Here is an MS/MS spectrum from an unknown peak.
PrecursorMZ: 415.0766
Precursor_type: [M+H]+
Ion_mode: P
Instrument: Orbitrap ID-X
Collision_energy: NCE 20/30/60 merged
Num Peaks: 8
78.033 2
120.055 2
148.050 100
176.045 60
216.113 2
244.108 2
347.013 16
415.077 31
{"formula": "C19H19BrN4O2", "smiles": "c12ncccc1n(CC(=O)Nc1ccc(Br)cc1)c(=O)n2C1CCCC1", "name": "N-(4-BROMOPHENYL)-2-{3-CYCLOPENTYL-2-OXO-1H,2H,3H-IMIDAZO[4,5-B]PYRIDIN-1-YL}ACETAMIDE"}
